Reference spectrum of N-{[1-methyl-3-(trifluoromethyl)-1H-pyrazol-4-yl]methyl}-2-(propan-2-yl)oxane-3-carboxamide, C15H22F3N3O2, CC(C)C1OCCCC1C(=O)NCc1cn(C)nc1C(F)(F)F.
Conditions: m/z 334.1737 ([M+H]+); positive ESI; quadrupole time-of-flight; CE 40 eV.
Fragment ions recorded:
{<109.1017, 0.05>, <163.0481, 1.00>}
